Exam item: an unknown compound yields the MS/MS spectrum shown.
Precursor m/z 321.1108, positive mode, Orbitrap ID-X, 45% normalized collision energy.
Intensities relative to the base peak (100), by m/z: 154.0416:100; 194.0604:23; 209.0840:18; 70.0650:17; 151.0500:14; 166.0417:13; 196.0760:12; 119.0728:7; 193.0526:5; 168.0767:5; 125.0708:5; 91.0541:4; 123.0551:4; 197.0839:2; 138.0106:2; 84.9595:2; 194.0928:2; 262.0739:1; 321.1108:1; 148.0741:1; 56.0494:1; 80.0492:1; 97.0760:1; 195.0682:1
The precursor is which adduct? [M+H]+
Proposed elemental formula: C15H17ClN4O2
Inferred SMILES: O=c1cc(CN2CCN(c3ccc(Cl)cc3)CC2)[nH]c(=O)[nH]1
